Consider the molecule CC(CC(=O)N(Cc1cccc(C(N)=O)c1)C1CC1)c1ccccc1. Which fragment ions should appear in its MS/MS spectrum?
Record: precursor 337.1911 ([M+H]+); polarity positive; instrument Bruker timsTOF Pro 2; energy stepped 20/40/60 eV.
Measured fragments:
strong (>30%): 134.0604 191.1185 105.0703
medium (5-30%): 106.0668 320.1647 232.1336 79.0548 77.0391
